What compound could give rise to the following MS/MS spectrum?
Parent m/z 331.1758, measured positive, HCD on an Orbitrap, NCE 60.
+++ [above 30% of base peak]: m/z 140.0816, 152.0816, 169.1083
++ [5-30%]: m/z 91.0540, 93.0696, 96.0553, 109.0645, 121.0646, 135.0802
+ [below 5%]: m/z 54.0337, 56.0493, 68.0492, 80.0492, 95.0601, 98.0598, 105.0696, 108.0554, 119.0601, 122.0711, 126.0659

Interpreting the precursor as [M+H]+ gives M = 331.1758 - 1.0073, i.e. 330.1685 Da.
Note: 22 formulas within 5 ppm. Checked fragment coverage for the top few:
C12H23ClN8O +0.6 ppm, 100%
C11H23N8O2P +1.1 ppm, 100%
C17H22N4O3 -2.0 ppm, 100%
C10H19FN10O2 +2.7 ppm, 100%
C10H22N10OS -4.1 ppm, 100%
Candidate C17H22N4O3 preferred (-2.0 ppm, RDBE 9); candidates such as C12H23ClN8O achieve the same coverage only with more heteroatom kinds.
Consistent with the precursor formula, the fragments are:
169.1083 C7H13N4O+, loss of C10H10O2
152.0816 C7H10N3O+, loss of C10H13NO2
140.0816 C6H10N3O+, loss of C11H13NO2
121.0646 C8H9O+, loss of C9H14N4O2
96.0553 C4H6N3+, loss of C13H17NO3
Cleaved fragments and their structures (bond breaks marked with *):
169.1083 *NCc1nnc2n1CCOCC2
152.0816 *Cc1nnc2n1CCOCC2
140.0816 *c1nnc2n1CCOCC2
121.0646 *Cc1ccccc1OC
Note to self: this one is COc1ccccc1CCC(=O)NCc1nnc2n1CCOCC2, C17H22N4O3.
